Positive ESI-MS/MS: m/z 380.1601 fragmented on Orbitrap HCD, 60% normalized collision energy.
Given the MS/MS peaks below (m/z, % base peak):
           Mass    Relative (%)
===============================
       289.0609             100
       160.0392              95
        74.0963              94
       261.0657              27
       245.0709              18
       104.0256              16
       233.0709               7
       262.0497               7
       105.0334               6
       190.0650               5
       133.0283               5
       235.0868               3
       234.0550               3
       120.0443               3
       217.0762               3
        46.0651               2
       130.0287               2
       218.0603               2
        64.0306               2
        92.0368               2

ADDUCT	[M+H]+
FORMULA	C21H21N3O4
SMILES	CCN(CC)C(=O)c1ccccc1NC(=O)CN1C(=O)c2ccccc2C1=O
